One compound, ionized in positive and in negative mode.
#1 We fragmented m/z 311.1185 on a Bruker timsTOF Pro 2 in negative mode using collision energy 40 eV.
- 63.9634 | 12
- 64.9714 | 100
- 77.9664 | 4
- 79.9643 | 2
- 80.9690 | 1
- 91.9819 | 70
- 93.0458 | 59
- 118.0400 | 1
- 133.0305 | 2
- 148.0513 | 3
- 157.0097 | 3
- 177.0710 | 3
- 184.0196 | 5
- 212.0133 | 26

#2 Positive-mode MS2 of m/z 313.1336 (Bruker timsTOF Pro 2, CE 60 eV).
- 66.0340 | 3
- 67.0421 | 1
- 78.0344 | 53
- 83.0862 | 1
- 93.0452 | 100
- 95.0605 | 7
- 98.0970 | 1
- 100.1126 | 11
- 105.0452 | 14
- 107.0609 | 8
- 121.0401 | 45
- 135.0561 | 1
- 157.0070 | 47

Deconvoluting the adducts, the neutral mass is 312.1258 from 311.1185 as [M-H]-; 312.1263 from 313.1336 as [M+H]+.
Molecular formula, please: C13H20N4O3S
Identify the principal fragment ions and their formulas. from the [M-H]- precursor, 212.0133 C7H6N3O3S-, 93.0458 C5H5N2-, 91.9819 CH2NO2S-, 64.9714 HO2S-, 63.9634 O2S-
Any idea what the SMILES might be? CC1CCCN(S(=O)(=O)NCC(=O)Nc2ccccn2)C1
